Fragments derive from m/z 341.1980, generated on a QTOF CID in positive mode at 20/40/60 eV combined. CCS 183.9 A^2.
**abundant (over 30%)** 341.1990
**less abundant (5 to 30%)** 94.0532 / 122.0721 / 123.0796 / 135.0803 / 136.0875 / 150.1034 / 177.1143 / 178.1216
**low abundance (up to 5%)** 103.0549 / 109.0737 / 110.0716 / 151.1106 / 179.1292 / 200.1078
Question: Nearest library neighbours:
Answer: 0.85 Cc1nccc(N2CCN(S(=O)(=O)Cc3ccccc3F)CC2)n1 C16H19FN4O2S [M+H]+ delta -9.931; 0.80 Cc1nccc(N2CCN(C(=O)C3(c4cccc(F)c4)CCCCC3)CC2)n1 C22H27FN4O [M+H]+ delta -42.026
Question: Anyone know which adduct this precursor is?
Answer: [M+H]+
Question: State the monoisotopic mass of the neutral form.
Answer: 340.1899
Question: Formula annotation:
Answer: C19H24N4O2
Question: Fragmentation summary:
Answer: 178.1216 C11H16NO+; 177.1143 C9H13N4+; 150.1034 C8H12N3+; 136.0875 C7H10N3+; 135.0803 C9H11O+; 123.0796 C8H11O+; 122.0721 C6H8N3+; 94.0532 C5H6N2+
Question: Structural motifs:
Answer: amide; methoxy; benzene ring; piperazine; pyrimidine
Question: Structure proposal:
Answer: COC(C)(C(=O)N1CCN(c2ccnc(C)n2)CC1)c1ccccc1
Question: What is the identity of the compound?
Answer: 2-methoxy-1-[4-(2-methylpyrimidin-4-yl)piperazin-1-yl]-2-phenylpropan-1-one
